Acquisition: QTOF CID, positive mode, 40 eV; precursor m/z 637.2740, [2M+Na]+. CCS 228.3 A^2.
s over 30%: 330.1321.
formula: C16H21NO5
